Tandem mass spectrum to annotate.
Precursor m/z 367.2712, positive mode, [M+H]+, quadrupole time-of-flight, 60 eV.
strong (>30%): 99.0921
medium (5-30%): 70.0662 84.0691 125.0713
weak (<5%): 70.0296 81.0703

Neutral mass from [M+H]+: 367.2712 - 1.0073 = 366.2639 Da.
Only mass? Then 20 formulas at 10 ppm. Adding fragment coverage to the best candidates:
C12H34N10OS +0.4 ppm, 91%
C19H34N4O3 +2.3 ppm, 100%
C17H31FN8 -4.5 ppm, 98%
C24H34N2O -8.7 ppm, 100%
C15H30N10O +9.6 ppm, 100%
The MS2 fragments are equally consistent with C19H34N4O3 and with C24H34N2O; C19H34N4O3 is the formula (+2.3 ppm, RDBE 5).
Breaking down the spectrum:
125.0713 C6H9N2O+, loss of C13H26N2O2
99.0921 C5H11N2+, loss of C14H24N2O3
84.0691 C4H8N2+, loss of C15H27N2O3
70.0662 C4H8N+, loss of C15H27N3O3
Here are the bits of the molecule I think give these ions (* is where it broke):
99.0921 *CN1CCN(*)CC1
84.0691 *N1CCN(*)CC1
The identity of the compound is CC(C)CC1OCCCC1NC(=O)N1CCN(CC(=O)NC2CC2)CC1, formula C19H34N4O3.
